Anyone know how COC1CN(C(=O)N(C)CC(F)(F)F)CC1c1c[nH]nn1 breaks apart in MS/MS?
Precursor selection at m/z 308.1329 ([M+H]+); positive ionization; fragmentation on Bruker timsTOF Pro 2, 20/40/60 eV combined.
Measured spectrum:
Big peaks, >30%	195.089 [C8H11N4O2+]
Mid-size peaks, 5-30%	80.050	90.036	92.050	94.066	96.056 [C4H6N3+]	100.040 [C4H6NO2+]	308.133 [C11H17F3N5O2+]
Small peaks, <5%	107.061	108.046	109.047	117.045	124.076	135.056 [C7H7N2O+]	140.032 [C4H5F3NO+]
